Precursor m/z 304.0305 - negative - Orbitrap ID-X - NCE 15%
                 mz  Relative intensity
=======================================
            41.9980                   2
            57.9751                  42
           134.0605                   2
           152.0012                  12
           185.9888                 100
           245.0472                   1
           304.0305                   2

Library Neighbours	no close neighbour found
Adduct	[M-H]-
Neutral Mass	305.0390
Formula	C14H12ClN3OS
Smiles	O=C(Cc1ccccc1)NC(=S)Nc1ccc(Cl)cn1
Name	N-(5-chloro-2-pyridinyl)-N'-(phenylacetyl)thiourea
